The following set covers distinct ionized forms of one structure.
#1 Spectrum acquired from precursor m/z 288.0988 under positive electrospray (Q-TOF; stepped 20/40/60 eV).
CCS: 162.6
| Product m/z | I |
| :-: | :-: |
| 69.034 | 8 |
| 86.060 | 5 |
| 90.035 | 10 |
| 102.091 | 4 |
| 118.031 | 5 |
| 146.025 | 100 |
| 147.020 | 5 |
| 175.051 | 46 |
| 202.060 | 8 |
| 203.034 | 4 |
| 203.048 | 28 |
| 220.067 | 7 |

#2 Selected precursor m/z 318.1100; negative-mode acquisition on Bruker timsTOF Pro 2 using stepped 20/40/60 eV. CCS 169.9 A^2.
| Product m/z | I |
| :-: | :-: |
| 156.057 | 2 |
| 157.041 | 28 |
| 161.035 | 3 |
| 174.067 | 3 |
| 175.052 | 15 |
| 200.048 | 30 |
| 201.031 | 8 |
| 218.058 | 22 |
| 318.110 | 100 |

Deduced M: 319.1177 from 288.0988 as [M+H-CH3OH]+, 319.1173 from 318.1100 as [M-H]-.
Elemental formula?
C15H17N3O5
Interpreted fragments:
from the [M-H]- precursor, 218.058 C10H8N3O3-, 201.031 C10H5N2O3-, 200.048 C10H6N3O2-, 175.052 C9H7N2O2-, 157.041 C9H5N2O-
Structure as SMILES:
COC(=O)CC(C)NC(=O)Cn1c(=O)[nH]c2ccccc2c1=O
